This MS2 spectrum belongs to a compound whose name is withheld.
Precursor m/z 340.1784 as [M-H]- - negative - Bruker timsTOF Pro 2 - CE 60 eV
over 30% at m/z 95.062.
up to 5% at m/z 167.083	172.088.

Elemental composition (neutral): C18H23N5O2. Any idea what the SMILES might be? Cc1cc(C)n(-c2ccc(C(=O)NC3(C(N)=O)CCCCC3)cn2)n1.
